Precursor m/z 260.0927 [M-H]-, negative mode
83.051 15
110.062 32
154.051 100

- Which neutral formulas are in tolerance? C14H15NO4 (-0.5 ppm), C7H15N7O2S (-3.1 ppm), C9H15F4NO3 (+4.5 ppm), C7H12F5N5 (-5.0 ppm); 18 CHNOPSFCl formulas within 10 ppm
- Elemental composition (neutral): C14H15NO4
- Fragment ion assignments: 154.051 C7H8NO3-; 110.062 C6H8NO-; 83.051 C5H7O-
- Identify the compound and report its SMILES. O=C(O)C1CC1C(=O)N1CCOc2ccccc2C1
- Instrument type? Bruker timsTOF Pro 2
- Which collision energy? stepped 20/40/60 eV
- Collision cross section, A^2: 161.9
